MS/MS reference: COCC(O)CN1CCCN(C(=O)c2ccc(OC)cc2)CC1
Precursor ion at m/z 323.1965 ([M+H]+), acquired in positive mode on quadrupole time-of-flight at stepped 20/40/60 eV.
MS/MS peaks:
MAJOR (over 30%)	135.045 [C8H7O2+]; 323.197 [C17H27N2O4+]
MODERATE (5 to 30%)	77.040 [C6H5+]; 92.026 [C6H4O+]; 107.050 [C7H7O+]; 192.103 [C11H14NO2+]
MINOR (up to 5%)	171.150 [C9H19N2O+]
